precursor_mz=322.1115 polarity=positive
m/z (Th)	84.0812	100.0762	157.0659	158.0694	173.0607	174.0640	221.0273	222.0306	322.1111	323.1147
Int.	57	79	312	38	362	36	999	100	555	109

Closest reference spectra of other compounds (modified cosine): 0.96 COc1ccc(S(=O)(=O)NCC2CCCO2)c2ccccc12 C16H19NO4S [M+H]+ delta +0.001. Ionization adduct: [M+H]+. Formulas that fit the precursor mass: C8H19Cl2F2N7 (-1.5 ppm), C16H19NO4S (+2.3 ppm), C20H11N5 (+8.7 ppm), C9H20FNO10 (-9.0 ppm); 53 CHNOPSFCl formulas within 10 ppm. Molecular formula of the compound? C16H19NO4S. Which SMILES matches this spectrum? COc1ccc(S(=O)(=O)N2CCC(CO)C2)c2ccccc12. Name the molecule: {1-[(4-methoxynaphthalen-1-yl)sulfonyl]pyrrolidin-3-yl}methanol. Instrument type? Bruker timsTOF Pro 2. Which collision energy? 20 eV. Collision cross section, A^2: 168.3.
